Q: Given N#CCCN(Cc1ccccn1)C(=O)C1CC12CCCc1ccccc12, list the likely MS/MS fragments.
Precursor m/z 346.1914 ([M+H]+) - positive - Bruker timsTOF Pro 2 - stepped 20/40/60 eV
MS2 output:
121.076   14 | 128.062   18 | 129.070   26
157.065   88 | 162.103   49 | 167.086   25
185.097   100 | 346.192   25
